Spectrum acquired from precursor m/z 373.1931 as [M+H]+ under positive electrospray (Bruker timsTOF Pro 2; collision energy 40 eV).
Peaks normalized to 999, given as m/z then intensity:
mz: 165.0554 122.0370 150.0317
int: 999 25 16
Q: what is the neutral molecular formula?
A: C21H25FN2O3
Q: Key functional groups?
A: amide; methoxy; secondary amine; benzene ring; piperidine; aryl fluoride
Q: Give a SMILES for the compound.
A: COc1ccc(C(=O)N2CCC(NCc3ccccc3F)CC2)c(OC)c1
